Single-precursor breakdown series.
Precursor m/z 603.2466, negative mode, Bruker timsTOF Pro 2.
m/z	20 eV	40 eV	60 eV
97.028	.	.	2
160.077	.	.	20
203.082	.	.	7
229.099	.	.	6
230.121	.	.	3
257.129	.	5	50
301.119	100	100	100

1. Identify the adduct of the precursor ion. [2M-H]-
2. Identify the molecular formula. C16H18N2O4
3. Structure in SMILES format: O=C(NC1CC(C(=O)O)C1)c1ccc(N2CCCC2=O)cc1
